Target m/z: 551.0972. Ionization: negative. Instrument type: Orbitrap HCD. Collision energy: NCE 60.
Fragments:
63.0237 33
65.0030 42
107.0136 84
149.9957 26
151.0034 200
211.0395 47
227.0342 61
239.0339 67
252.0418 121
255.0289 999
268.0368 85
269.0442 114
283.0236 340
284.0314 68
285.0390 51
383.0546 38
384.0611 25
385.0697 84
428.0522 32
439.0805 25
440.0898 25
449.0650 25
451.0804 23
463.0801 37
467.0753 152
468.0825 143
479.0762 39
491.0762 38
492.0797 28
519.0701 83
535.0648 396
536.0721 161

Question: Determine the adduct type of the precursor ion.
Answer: [M-H]-
Question: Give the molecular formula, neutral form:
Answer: C31H20O10
Question: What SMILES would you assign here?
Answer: COc1ccc(-c2cc(=O)c3c(O)cc(O)cc3o2)cc1Oc1ccc(-c2cc(=O)c3c(O)cc(O)cc3o2)cc1
Question: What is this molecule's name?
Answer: 4'-O-Methylochnaflavone
